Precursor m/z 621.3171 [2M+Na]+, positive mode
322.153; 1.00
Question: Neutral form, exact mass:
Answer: 299.1634
Question: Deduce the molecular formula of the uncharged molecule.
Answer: C17H21N3O2
Question: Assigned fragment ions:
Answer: 322.153 C17H21N3NaO2+
Question: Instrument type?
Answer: Bruker timsTOF Pro 2
Question: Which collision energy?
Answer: 20 eV
Question: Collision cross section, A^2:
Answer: 244.6
